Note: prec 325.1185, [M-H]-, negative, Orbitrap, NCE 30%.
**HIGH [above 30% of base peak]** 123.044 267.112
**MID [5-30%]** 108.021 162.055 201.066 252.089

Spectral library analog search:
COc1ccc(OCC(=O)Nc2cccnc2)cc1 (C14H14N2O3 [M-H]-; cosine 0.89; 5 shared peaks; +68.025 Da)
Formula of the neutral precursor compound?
C18H18N2O4
Main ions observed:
267.112 C16H15N2O2-; 252.089 C15H12N2O2-; 123.044 C7H7O2-
If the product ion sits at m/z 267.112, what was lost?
C2H2O2
Anyone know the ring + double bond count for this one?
11
Putative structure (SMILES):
c1(NC(=O)COc2ccccc2OC)ccc2c(c1)CC(=O)N2C
